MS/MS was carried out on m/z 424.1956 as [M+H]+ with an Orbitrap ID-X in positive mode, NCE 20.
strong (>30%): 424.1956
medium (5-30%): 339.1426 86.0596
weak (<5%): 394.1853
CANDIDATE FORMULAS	C20H24F3N5O2 (+0.3 ppm), C23H26FN5S (-2.3 ppm), C13H31ClFN5O7 (-3.0 ppm), C12H32Cl2FN9S (+4.9 ppm); 57 CHNOPSFCl formulas within 5 ppm
FORMULA	C20H24F3N5O2
PRECURSOR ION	C20H25F3N5O2+
FRAGMENTS	339.1426 C16H18F3N4O+, 86.0596 C4H8NO+
RDBE	10
NAME	DLK-IN-1
SMILES	C1(N2CC3C(C2)C3c2cc(-c3cnc(N)c(OC(F)(F)F)c3)nn2C(C)C)COC1
